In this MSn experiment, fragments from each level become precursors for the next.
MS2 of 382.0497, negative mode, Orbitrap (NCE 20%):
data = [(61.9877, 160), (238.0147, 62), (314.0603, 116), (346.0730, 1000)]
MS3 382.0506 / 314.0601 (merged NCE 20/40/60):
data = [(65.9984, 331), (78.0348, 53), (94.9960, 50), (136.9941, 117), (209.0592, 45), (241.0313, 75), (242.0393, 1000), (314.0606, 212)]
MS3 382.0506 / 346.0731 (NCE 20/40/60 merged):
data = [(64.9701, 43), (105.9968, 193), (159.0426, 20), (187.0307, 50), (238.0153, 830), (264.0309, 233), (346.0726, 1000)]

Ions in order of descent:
C15H16ClF3NO3S-, minus ClH gives C15H15F3NO3S-
Precursor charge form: [M+Cl]-. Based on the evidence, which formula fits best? C15H16F3NO3S. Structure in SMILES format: CC(Cc1ccco1)NS(=O)(=O)Cc1ccc(C(F)(F)F)cc1.
